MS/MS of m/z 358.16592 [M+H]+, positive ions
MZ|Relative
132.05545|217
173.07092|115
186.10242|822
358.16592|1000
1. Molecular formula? C21H19N5O
2. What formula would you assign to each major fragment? 186.10242 C11H12N3+; 173.07092 C10H9N2O+; 132.05545 C7H6N3+
3. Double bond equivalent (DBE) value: 15
4. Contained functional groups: nitrile; benzene ring; pyridine; piperidine
5. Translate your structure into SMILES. N1(c2cc(C#N)ccn2)CCC(n2nc(-c3ccccc3)ccc2=O)CC1
6. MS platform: Orbitrap ID-X
7. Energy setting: 20% (normalized)
